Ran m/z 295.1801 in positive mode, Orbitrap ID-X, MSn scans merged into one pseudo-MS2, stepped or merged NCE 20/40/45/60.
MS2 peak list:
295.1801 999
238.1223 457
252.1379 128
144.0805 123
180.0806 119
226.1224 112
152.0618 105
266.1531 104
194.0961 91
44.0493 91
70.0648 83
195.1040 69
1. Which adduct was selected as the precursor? [M+H]+
2. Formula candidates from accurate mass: C9H20F2N8O (0.0 ppm), C11H26N4O3S (+0.9 ppm), C19H22N2O (-1.3 ppm); 6 CHNOPSFCl formulas within 5 ppm
3. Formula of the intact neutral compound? C19H22N2O
4. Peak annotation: 252.1379 C17H18NO+; 238.1223 C16H16NO+; 144.0805 C10H10N+
5. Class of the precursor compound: Eburnan-type alkaloids
6. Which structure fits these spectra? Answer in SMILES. CCC12CCCN3CCc4c(n(c5ccccc45)C(=O)C1)C32
7. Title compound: eburnamonine
8. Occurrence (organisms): Kopsia griffithii, Kopsia pauciflora and others
